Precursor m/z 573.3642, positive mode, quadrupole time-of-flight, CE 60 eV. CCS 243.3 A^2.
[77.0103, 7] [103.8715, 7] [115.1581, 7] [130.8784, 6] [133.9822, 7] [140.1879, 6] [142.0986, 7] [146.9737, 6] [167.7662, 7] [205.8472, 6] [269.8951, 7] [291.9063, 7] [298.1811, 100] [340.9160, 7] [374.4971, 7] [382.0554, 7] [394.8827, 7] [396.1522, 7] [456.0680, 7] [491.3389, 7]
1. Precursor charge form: [2M+Na]+
2. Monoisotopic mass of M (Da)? 275.1885
3. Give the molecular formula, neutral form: C17H25NO2
4. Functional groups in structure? amide; alcohol; benzene ring
5. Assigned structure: Cc1cccc(CC(=O)NCC(O)C2CCCCC2)c1
